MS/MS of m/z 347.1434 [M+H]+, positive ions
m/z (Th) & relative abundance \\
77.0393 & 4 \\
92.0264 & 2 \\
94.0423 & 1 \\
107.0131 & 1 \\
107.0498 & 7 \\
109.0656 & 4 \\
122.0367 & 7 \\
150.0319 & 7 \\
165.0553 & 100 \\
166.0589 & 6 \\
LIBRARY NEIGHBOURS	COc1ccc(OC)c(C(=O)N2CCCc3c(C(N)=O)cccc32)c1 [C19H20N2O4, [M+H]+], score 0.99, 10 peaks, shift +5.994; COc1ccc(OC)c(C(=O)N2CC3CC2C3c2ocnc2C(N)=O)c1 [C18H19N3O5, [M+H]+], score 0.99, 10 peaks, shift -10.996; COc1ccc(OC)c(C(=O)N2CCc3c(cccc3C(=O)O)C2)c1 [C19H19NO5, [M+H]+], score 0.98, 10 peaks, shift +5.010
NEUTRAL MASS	346.1351
CANDIDATE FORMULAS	C13H17F3N6O2 (-1.1 ppm), C18H22N2O3S (+2.9 ppm), C14H26F3O2PS (+5.2 ppm); 79 CHNOPSFCl formulas within 10 ppm
FORMULA	C18H22N2O3S
PRECURSOR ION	C18H23N2O3S+
FRAGMENTS	165.0553 C9H9O3+, 122.0367 C7H6O2+, 109.0656 C7H9O+, 107.0498 C7H7O+, 77.0393 C6H5+
SMILES	COc1ccc(OC)c(C(=O)N2CCC(c3nc(C)cs3)CC2)c1
NAME	1-(2,5-dimethoxybenzoyl)-4-(4-methyl-1,3-thiazol-2-yl)piperidine
INSTRUMENT	Bruker timsTOF Pro 2
COLLISION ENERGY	40 eV
CCS	178.6
